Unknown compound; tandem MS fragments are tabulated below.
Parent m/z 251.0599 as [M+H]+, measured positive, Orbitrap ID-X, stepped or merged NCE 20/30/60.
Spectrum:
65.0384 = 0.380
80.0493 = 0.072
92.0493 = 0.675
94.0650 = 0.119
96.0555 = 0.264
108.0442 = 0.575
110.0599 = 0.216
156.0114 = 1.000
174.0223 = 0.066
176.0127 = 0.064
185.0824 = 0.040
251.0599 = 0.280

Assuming [M+H]+, what neutral mass results? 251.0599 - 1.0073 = 250.0526 Da.
Note: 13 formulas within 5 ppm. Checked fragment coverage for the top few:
C8H4F2N8 -0.3 ppm, 61%
C10H10N4O2S +0.7 ppm, 96%
C9H12ClFN2O3 +2.3 ppm, 59%
C7H11FN4O3S -3.9 ppm, 99%
Candidate C10H10N4O2S preferred (+0.7 ppm, RDBE 8); candidates such as C7H11FN4O3S achieve the same coverage only with more heteroatom kinds.
The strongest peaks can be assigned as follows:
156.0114 C6H6NO2S+, loss of C4H5N3
96.0555 C4H6N3+, loss of C6H5NO2S
94.0650 C6H8N+, loss of C4H3N3O2S
92.0493 C6H6N+, loss of C4H5N3O2S
Cleaved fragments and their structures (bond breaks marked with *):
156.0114 *S(=O)(=O)c1ccc(N)cc1
96.0555 *Nc1ncccn1
94.0650 *c1ccc(N)cc1
92.0493 *c1ccc(N)cc1
Structure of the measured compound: sulfadiazine, C10H10N4O2S, Nc1ccc(S(=O)(=O)Nc2ncccn2)cc1.
Ontology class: Benzenesulfonamides
